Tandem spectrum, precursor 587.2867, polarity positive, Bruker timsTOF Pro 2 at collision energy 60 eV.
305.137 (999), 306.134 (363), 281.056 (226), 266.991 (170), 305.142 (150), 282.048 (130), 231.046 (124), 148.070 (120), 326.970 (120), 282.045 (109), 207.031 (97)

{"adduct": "[2M+Na]+", "formula": "C16H18N4O", "fragments": "305.137 C16H18N4NaO+", "groups": "amide, benzene ring, pyrimidine", "smiles": "O=C(c1ccccc1)N1CCCN(c2ncccn2)CC1", "name": "1-benzoyl-4-(pyrimidin-2-yl)-1,4-diazepane"}
